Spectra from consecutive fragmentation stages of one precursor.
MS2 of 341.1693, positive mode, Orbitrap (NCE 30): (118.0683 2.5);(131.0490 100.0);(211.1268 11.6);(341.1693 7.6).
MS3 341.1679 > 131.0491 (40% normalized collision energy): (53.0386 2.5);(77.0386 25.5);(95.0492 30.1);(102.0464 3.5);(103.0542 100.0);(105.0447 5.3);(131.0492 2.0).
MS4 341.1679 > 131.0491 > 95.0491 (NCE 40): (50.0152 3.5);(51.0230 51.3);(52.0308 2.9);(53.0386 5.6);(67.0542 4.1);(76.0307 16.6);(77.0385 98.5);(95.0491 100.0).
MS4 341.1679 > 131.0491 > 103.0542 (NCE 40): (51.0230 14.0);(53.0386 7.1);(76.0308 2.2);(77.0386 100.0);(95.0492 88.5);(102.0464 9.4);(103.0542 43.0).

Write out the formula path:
C20H25N2OS+ -(C11H18N2S)-> C9H7O+ -(C3)-> C6H7O+
C20H25N2OS+ -(C11H18N2S)-> C9H7O+ -(CO)-> C8H7+
{"adduct": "[M+H]+", "formula": "C20H24N2OS", "class": "Phenylpropanoids and polyketides > Cinnamic acids and derivatives > Cinnamic acid amides", "smiles": "CN(C)CCCSc1ccccc1NC(=O)C=Cc1ccccc1", "name": "Cinanserin"}
